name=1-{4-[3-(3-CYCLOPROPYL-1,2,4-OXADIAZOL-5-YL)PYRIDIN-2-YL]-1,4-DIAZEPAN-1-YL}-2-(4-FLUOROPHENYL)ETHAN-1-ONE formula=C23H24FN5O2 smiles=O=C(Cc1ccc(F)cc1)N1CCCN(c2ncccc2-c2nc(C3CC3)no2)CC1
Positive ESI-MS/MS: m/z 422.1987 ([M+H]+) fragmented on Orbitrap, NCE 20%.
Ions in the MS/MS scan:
161.071	2
194.098	31	C11H13FNO+
204.113	2	C11H14N3O+
229.108	10	C12H13N4O+
241.108	5	C13H13N4O+
243.124	6	C13H15N4O+
286.166	18	C15H20N5O+
422.198	100	C23H25FN5O2+
